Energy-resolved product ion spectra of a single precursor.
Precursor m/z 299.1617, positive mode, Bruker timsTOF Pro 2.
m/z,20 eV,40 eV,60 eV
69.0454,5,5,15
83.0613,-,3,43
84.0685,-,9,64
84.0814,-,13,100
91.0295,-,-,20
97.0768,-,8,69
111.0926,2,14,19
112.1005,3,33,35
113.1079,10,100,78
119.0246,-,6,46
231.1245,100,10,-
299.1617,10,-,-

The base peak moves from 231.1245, C12H15N4O+, at the lowest energy to 84.0814, C5H10N+, at the highest.
{"adduct": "[M+H]+", "fragments": "231.1245 C12H15N4O+; 119.0246 C6H3N2O+; 113.1079 C6H13N2+; 112.1005 C6H12N2+; 111.0926 C6H11N2+; 97.0768 C5H9N2+; 91.0295 C5H3N2+; 84.0814 C5H10N+", "formula": "C15H18N6O", "name": "5-[4-ethyl-3-(1H-imidazol-2-yl)piperazine-1-carbonyl]-1H-pyrrole-3-carbonitrile", "smiles": "CCN1CCN(C(=O)c2cc(C#N)c[nH]2)CC1c1ncc[nH]1"}
